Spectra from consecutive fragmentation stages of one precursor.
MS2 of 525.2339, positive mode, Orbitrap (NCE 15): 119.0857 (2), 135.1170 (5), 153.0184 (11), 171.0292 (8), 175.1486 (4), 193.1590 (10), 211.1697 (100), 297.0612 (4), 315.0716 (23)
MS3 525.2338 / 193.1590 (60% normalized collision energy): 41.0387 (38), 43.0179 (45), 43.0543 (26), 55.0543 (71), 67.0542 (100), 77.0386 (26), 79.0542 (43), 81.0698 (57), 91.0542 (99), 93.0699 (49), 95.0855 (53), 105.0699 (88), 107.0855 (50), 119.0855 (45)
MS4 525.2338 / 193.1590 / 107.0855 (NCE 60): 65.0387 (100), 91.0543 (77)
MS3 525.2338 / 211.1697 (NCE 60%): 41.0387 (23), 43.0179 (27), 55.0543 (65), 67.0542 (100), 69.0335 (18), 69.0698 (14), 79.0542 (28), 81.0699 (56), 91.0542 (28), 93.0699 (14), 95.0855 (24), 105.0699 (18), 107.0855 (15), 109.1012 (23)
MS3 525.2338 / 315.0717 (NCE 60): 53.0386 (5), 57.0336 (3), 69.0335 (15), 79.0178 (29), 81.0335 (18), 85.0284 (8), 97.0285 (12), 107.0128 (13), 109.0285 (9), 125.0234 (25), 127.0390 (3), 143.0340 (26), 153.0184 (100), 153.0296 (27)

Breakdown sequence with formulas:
C26H37O11+, minus C13H16O10 gives C13H21O+, minus C5H10O gives C8H11+
C26H37O11+, minus C13H14O9 gives C13H23O2+
C26H37O11+, minus C13H22O2 gives C13H15O9+
Q: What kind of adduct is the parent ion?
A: [M+H]+
Q: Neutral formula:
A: C26H36O11
Q: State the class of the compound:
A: Fatty acyl glycosides
Q: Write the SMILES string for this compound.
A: O=C1C=C(C)C(CCC(C)OC2OC(COC(=O)c3cc(O)c(O)c(O)c3)C(O)C(O)C2O)C(C)(C)C1
